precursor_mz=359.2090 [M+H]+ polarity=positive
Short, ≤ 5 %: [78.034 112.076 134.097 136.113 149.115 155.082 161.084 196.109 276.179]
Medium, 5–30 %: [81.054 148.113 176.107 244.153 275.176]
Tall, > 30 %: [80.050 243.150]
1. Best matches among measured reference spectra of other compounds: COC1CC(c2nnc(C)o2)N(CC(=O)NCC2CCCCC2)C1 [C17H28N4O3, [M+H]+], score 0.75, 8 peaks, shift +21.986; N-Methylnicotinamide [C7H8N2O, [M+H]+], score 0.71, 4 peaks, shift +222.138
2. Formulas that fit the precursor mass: C19H26N4O3 (+3.4 ppm), C11H30N6O5S (+5.3 ppm), C16H30N4O3S (-6.0 ppm), C18H30O7 (+7.2 ppm), C18H31ClF4 (-9.3 ppm); 43 CHNOPSFCl formulas within 10 ppm
3. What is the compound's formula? C19H26N4O3
4. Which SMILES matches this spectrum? CCN(C(=O)CN1CC(OC)CC1c1nc(C)no1)c1ccccc1C
5. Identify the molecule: N-ethyl-2-[(2R,4S)-4-methoxy-2-(3-methyl-1,2,4-oxadiazol-5-yl)pyrrolidin-1-yl]-N-(2-methylphenyl)acetamide
6. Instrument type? Bruker timsTOF Pro 2
7. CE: 40 eV
